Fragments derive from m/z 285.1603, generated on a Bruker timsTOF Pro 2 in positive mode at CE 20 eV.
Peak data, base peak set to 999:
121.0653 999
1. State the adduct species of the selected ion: [M+H]+
2. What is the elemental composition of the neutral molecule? C17H20N2O2
3. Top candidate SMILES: COc1ccc(CN(C)C(C(N)=O)c2ccccc2)cc1
